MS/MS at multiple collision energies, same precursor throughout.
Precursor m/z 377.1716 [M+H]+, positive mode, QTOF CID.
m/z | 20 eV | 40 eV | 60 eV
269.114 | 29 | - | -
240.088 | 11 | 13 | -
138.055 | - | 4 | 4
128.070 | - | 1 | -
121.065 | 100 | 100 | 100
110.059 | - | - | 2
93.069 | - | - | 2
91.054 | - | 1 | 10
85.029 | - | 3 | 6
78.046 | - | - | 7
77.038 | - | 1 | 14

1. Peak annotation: 269.114 C12H17N2O5+, 240.088 C11H14NO5+, 121.065 C8H9O+, 77.038 C6H5+
2. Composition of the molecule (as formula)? C19H24N2O6
3. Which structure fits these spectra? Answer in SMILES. COc1ccc(CN2CC(C(=O)N3CCOC(CC(=O)O)C3)CC2=O)cc1
